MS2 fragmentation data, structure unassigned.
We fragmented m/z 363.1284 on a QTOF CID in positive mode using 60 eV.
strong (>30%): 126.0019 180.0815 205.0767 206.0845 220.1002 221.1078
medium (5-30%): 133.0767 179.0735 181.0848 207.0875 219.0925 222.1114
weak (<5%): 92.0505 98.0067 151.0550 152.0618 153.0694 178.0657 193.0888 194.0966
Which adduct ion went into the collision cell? [M+H]+. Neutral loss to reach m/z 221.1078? C5H6N2OS. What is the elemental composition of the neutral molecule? C20H18N4OS. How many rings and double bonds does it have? 14. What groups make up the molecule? amide, benzene ring, imidazole, thiazole. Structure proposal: Cc1nc(C(=O)NC(c2ccccc2)c2nc3ccccc3n2C)cs1.
